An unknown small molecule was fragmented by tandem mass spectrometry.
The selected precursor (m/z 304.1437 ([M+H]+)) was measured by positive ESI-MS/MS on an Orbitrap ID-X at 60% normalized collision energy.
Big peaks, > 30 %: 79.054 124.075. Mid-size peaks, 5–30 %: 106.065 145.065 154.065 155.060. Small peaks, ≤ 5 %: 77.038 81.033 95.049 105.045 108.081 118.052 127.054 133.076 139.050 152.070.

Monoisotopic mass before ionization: 303.1372
The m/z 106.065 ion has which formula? C7H8N+
From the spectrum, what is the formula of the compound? C19H17N3O
What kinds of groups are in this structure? amide; benzene ring; pyridine
Write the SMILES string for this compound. CCc1ccc(C(=O)NN=Cc2cccc3ccccc23)nc1
